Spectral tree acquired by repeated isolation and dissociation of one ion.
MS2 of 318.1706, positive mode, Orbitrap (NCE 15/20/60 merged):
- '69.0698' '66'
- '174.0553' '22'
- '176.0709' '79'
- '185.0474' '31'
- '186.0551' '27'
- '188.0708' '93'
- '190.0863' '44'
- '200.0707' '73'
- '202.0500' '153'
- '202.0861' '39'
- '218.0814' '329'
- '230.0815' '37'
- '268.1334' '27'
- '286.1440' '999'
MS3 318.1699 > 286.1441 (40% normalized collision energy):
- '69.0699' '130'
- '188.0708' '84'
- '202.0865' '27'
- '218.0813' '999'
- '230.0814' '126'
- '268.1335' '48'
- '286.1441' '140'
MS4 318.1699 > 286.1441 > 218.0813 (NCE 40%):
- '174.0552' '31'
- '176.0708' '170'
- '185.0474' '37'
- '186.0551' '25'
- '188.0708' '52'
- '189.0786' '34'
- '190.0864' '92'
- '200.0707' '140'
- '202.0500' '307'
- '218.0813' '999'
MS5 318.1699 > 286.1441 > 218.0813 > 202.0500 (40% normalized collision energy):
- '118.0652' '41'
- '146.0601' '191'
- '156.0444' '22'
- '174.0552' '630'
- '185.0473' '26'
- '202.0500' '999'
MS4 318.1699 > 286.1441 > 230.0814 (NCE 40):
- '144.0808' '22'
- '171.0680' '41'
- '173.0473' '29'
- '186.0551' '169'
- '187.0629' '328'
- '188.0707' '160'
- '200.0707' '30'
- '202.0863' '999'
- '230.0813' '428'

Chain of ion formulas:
C18H24NO4+ -(CH4O)-> C17H20NO3+ -(C5H8)-> C12H12NO3+ -(CH4)-> C11H8NO3+
C18H24NO4+ -(CH4O)-> C17H20NO3+ -(C4H8)-> C13H12NO3+
Which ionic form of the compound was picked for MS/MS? [M+H]+. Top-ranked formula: C18H23NO4. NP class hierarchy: Alkaloids; Anthranilic acid alkaloids. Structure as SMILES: COc1c2c(nc3occc13)C(CC=C(C)C)(OC)C(O)CC2. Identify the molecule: Haplophyllidine. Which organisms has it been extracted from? Haplophyllum acutifolium.
